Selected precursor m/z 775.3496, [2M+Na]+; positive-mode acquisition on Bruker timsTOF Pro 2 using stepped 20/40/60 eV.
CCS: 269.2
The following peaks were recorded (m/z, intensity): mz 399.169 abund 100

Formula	C23H24N2O3
Precursor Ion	C46H48N4NaO6+
